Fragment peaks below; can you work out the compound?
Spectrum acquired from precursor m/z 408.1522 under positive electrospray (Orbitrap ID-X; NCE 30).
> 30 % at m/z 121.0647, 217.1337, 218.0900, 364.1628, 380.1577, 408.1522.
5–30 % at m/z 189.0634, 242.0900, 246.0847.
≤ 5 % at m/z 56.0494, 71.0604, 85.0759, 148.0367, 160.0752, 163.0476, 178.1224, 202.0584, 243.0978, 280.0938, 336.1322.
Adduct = [M+H]+
Neutral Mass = 407.1457
Precursor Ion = C20H21F3N3O3+
Diagnostic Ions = 121.0647 = methoxybenzyl
Formula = C20H20F3N3O3
Smiles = COc1ccc(CCC(=O)N2CCN(c3ccnc(C(F)(F)F)c3)C(=O)C2)cc1
